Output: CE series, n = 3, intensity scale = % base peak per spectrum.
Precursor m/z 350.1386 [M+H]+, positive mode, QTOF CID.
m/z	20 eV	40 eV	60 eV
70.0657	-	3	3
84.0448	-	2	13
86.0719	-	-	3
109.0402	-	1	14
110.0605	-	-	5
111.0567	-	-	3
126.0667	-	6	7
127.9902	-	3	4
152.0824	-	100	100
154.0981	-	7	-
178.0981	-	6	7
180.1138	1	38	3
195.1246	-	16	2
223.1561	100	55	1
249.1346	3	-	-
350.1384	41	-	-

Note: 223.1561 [C11H19N4O+] is the top peak at low CE, replaced by 152.0824 [C7H10N3O+] once the energy is high.
Predicted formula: C16H20ClN5O2
Structure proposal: CCOc1cc(C)nc(N2CCN(C(=O)c3cc(Cl)c[nH]3)CC2)n1
